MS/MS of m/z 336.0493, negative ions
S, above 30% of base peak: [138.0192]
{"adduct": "[M+Cl]-", "formula": "C12H15NO8", "class": "Organooxygen compounds / Carbohydrates and carbohydrate conjugates", "smiles": "OC1C(Oc2ccc([N+](=O)[O-])cc2)OC(CO)C(O)C1O", "name": "p-Nitrophenyl-alpha-galactopyranoside", "instrument": "Orbitrap ID-X", "collision_energy": "NCE 20%"}
